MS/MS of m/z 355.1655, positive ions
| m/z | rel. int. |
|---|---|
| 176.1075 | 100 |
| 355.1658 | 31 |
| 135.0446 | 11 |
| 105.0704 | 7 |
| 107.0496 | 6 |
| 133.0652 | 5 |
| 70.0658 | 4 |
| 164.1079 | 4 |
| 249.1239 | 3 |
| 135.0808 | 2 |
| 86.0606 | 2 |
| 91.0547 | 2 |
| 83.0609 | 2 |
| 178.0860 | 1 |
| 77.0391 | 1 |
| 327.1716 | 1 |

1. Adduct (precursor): [M+H]+
2. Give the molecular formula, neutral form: C20H22N2O4
3. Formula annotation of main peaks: 176.1075 C11H14NO+, 135.0446 C8H7O2+, 105.0704 C8H9+
4. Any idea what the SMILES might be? CC(C(=O)NCc1ccc(C(=O)O)cc1)N1CCOc2ccccc2C1
5. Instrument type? Bruker timsTOF Pro 2
6. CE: stepped 20/40/60 eV
7. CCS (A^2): 188.9
